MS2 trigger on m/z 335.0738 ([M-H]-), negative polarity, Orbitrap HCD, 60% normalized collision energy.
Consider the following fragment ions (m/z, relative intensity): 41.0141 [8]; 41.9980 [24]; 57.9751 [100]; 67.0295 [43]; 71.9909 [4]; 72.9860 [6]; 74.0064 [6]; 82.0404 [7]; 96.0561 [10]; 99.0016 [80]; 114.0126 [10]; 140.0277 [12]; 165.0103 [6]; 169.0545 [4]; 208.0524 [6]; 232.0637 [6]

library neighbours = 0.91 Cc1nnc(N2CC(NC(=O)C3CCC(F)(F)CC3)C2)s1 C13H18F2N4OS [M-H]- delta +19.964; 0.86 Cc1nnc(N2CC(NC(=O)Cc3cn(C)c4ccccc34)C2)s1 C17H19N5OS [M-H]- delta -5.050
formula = C15H17ClN4OS
diagnostic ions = 41.9980 = cyanate
groups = amide, benzene ring, aryl chloride
smiles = Cc1nnc(N2CC(NC(=O)CCc3cccc(Cl)c3)C2)s1
